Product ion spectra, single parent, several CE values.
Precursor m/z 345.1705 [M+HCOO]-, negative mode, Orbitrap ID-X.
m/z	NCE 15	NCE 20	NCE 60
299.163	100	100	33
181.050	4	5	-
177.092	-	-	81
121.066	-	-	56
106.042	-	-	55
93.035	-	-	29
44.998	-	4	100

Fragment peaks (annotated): 177.092 C11H13O2-, 121.066 C8H9O-, 106.042 C7H6O-, 93.035 C6H5O-
Identify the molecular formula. C19H24O3
Anyone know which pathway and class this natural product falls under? Shikimates and Phenylpropanoids / Diarylheptanoids / Linear diarylheptanoids
What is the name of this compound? (+)-Centrolobol
Molecular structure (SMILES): c1cc(O)ccc1CCCCC(O)CCc1ccc(O)cc1
Occurs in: Parthenocissus tricuspidata, Acer maximowiczianum, Centrolobium tomentosum and others
